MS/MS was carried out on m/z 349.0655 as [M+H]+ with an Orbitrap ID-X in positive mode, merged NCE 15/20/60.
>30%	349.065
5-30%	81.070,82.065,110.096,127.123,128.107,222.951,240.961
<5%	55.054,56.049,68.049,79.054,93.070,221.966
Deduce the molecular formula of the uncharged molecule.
C15H17BrN4O
Structure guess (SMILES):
O=C(NC1CN2CCC1CC2)c1cc(Br)cc2[nH]cnc12
